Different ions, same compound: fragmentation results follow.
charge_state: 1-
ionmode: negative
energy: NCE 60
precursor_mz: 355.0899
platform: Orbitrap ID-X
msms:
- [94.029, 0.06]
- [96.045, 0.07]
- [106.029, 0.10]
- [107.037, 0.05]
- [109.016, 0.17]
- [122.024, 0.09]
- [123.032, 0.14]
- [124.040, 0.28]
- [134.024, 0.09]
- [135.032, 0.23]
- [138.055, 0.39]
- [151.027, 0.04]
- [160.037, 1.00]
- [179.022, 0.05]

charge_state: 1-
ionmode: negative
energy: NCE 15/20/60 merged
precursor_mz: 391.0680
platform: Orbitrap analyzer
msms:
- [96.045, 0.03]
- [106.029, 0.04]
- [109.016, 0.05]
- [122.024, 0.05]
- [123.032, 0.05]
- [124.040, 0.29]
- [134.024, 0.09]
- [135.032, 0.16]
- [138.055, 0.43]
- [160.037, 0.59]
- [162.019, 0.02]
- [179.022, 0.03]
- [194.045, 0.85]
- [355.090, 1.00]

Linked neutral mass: 356.0972 from 355.0899 as [M-H]-; 356.0986 from 391.0680 as [M+Cl]-
Question: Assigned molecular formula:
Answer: C16H15F3N2O4
Question: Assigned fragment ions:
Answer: from the [M+Cl]- precursor, 355.090 C16H14F3N2O4-, 194.045 C9H8NO4-, 122.024 C6H4NO2-
Question: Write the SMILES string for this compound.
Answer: COc1cn(CC(=O)Nc2cccc(C(F)(F)F)c2)c(CO)cc1=O
